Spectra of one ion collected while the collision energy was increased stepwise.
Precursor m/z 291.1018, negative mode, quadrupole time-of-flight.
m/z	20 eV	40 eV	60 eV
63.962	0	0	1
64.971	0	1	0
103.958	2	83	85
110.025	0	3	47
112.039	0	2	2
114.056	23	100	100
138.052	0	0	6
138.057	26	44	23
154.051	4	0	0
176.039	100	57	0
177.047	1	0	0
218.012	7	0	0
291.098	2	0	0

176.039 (C6H10NO3S-) rules the low-energy spectrum, and 114.056 (C5H8NO2-) rules the high-energy one.
Which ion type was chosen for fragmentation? [M-H]-. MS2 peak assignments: 176.039 C6H10NO3S-, 138.057 C7H8NO2-, 114.056 C5H8NO2-, 110.025 C5H4NO2-, 103.958 C2O3S-. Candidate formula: C11H20N2O5S. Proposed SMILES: CCN(CC)S(=O)(=O)CC(=O)N1CCCC1C(=O)O.
